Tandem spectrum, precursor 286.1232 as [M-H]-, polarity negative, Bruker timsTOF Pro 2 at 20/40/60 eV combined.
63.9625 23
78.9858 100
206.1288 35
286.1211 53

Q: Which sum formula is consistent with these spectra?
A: C12H21N3O3S
Q: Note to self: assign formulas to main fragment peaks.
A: 206.1288 C11H16N3O-, 78.9858 CH3O2S-, 63.9625 O2S-
Q: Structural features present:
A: amide; sulfone; pyrazole
Q: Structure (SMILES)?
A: CC(C)c1cc(C(=O)NCC(C)(C)S(C)(=O)=O)n[nH]1
